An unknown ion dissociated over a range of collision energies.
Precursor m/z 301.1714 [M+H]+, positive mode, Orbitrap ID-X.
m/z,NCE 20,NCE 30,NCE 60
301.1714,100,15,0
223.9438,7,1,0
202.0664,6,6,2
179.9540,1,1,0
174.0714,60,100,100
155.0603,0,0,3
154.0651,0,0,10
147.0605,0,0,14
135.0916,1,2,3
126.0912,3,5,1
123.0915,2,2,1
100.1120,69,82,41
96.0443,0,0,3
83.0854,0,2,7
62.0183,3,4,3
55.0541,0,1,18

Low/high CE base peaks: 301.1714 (C18H22FN2O+) / 174.0714 (C11H9FN+).
FRAGMENTS	174.0714 C11H9FN+, 154.0651 C11H8N+, 100.1120 C6H14N+, 55.0541 C4H7+
FORMULA	C18H21FN2O
SMILES	CC1CCCN(C(=O)Cc2cccn2-c2ccc(F)cc2)C1
NAME	2-[1-(4-FLUOROPHENYL)-1H-PYRROL-2-YL]-1-(3-METHYLPIPERIDIN-1-YL)ETHAN-1-ONE
